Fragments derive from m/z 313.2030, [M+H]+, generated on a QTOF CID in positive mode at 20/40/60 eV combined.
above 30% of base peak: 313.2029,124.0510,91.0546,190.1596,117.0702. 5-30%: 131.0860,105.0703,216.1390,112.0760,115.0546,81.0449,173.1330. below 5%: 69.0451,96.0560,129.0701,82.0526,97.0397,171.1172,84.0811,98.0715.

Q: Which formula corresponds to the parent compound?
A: C18H24N4O
Q: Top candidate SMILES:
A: Cn1cc(NC(=O)N2CCCCC2CCc2ccccc2)cn1
